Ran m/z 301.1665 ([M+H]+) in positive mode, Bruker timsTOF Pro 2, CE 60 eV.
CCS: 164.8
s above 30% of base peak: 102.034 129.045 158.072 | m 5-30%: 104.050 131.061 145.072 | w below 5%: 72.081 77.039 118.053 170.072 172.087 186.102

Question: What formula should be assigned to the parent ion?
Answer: C16H21N4O2+
Question: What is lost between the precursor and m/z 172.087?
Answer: C6H11NO2
Question: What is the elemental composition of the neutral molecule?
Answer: C16H20N4O2
Question: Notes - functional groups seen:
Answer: ester, methoxy, tertiary amine, aniline nitrogen, benzene ring
Question: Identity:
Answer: methyl 2-[4-(quinoxalin-2-yl)-1,4-diazepan-1-yl]acetate
Question: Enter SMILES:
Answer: O(C)C(=O)CN1CCCN(c2cnc3ccccc3n2)CC1
